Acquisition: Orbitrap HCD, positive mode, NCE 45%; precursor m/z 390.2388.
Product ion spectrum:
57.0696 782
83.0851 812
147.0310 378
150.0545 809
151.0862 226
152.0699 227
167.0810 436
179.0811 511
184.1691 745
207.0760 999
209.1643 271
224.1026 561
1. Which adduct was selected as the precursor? [M+H]+
2. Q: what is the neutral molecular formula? C21H31N3O4
3. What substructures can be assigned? amide; methoxy; benzene ring
4. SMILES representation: COc1cc(C=NNC(=O)C2CCC(C(C)(C)C)CC2)ccc1OCC(N)=O
